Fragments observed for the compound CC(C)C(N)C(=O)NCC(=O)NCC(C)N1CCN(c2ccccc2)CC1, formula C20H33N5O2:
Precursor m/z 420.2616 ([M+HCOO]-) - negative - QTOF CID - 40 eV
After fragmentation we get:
92.0489	8
113.0706	7
129.1025	11
161.1093	9
212.1383	25
275.1894	43
374.2558	100
